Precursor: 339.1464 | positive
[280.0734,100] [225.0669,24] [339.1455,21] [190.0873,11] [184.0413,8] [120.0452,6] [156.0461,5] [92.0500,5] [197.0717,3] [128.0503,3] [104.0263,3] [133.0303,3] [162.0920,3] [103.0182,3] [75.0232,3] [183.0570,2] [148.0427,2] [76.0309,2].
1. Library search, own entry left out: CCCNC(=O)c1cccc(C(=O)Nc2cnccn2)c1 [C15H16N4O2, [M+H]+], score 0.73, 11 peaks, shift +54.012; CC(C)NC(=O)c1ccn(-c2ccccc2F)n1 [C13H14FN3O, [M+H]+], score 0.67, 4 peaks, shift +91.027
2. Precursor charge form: [M+H]+
3. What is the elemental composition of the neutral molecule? C18H18N4O3
4. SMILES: CCCNC(=O)c1cccc(C(=O)Nc2cnc3onc(C)c3c2)c1
5. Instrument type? Bruker timsTOF Pro 2
6. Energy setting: stepped 20/40/60 eV
7. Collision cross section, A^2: 194.7
